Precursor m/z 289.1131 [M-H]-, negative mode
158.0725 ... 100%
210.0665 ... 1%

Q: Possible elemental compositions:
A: C14H18N4OS (+0.8 ppm), C12H20FN2O3P (+2.8 ppm), C9H13F3N8 (-4.0 ppm), C11H16F6N2 (-4.8 ppm); 28 CHNOPSFCl formulas within 10 ppm
Q: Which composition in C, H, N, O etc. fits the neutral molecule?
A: C14H18N4OS
Q: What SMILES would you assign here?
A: CC(SCc1nc(N)c2ccccc2n1)C(=O)N(C)C
Q: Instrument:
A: Bruker timsTOF Pro 2
Q: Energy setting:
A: 20 eV
Q: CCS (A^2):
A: 166.3
